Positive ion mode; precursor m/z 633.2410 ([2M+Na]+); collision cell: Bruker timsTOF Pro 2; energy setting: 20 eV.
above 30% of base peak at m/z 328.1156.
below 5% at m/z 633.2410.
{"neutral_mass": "305.1263", "formula": "C16H19NO5", "precursor_ion": "C32H38N2NaO10+", "fragments": "328.1156 C16H19NNaO5+"}
